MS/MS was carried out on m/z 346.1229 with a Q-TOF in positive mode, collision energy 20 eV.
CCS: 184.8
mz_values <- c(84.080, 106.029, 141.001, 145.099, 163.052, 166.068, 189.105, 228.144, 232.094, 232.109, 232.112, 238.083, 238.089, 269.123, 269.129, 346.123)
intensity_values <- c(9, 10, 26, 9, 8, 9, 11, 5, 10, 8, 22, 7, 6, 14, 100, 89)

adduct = [M+H]+
neutral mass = 345.1147
precursor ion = C17H20N3O3S+
diagnostic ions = 84.080 = tetrahydropyridinium (piperidine type)
formula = C17H19N3O3S
groups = amide, thioether, pyridine, piperidine, furan
smiles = CSc1ccc(C(=O)NC2CCN(C(=O)c3ccncc3)CC2)o1
